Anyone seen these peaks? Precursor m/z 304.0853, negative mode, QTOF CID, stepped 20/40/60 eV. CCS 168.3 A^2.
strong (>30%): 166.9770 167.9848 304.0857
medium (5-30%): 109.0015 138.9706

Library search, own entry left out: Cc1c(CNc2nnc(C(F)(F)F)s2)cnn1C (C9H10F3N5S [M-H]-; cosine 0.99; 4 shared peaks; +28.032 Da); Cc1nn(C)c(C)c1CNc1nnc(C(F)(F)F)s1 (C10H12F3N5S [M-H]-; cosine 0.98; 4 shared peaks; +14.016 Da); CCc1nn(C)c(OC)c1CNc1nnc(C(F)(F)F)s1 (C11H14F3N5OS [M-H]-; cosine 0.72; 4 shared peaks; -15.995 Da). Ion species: [M-H]-. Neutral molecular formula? C11H14F3N5S. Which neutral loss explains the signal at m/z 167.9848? C8H12N2. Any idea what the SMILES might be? CCn1nc(C)c(CNc2nnc(C(F)(F)F)s2)c1C.
